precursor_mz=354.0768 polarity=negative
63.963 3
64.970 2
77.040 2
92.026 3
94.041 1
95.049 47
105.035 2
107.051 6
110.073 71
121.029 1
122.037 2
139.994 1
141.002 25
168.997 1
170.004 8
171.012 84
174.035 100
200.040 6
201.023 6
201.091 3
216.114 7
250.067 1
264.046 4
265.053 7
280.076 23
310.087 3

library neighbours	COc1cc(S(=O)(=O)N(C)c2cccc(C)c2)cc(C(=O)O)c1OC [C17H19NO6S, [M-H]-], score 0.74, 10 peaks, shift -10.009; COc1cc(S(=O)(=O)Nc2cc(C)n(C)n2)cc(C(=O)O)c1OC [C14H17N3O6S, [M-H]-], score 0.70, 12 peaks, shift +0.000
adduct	[M-H]-
neutral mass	355.0838
candidate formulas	C14H17N3O6S (+0.8 ppm), C8H15F5N5O3P (+2.3 ppm), C12H16F3N3O4S (+7.6 ppm), C12H12ClF2N9 (-8.9 ppm), C10H18F4NO6P (+9.3 ppm); 111 CHNOPSFCl formulas within 10 ppm
formula	C14H17N3O6S
precursor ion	C14H16N3O6S-
fragments	280.076 C12H14N3O3S-; 264.046 C11H10N3O3S-; 201.023 C8H9O4S-; 200.040 C8H10NO3S-; 171.012 C7H7O3S-; 110.073 C5H8N3-; 107.051 C7H7O-; 92.026 C4H2N3-
smiles	COc1cc(S(=O)(=O)N(C)c2ccn(C)n2)cc(C(=O)O)c1OC
name	2,3-dimethoxy-5-[methyl(1-methyl-1H-pyrazol-3-yl)sulfamoyl]benzoic acid
instrument	Bruker timsTOF Pro 2
collision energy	stepped 20/40/60 eV
ccs	185.9
